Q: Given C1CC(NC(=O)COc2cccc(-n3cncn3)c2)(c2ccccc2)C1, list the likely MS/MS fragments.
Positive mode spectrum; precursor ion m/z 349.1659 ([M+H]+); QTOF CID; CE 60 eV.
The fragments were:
mass/charge = 77.039; 79.042; 90.034; 91.054; 92.052; 103.054; 104.049; 106.052; 117.045; 119.060; 120.081; 132.081; 133.064; 144.056; 145.064; 146.070; 161.059; 162.066; 174.067
relative abundance = 147; 351; 165; 540; 121; 217; 99; 157; 274; 121; 95; 166; 565; 227; 401; 227; 481; 545; 999
ann = C6H5+; C5H5N+; C6H4N+; C7H7+; -; C8H7+; C7H6N+; -; -; -; C8H10N+; C9H10N+; -; C8H6N3+; C10H9O+; C8H8N3+; C10H9O2+; C8H8N3O+; C9H8N3O+
